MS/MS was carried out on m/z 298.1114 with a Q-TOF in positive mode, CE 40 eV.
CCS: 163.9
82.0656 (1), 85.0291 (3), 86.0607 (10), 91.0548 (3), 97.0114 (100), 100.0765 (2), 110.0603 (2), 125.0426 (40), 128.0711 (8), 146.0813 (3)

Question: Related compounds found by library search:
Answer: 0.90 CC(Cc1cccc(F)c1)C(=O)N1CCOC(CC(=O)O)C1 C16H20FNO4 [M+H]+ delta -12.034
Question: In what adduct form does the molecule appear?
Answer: [M+H]+
Question: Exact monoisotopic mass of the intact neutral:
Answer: 297.1035
Question: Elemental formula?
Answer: C14H19NO4S
Question: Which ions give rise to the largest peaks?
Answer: 128.0711 C6H10NO2+, 125.0426 C7H9S+, 97.0114 C5H5S+, 86.0607 C4H8NO+
Question: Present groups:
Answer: carboxylic acid; amide; morpholine; thiophene
Question: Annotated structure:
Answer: CC(Cc1cccs1)C(=O)N1CCOC(CC(=O)O)C1
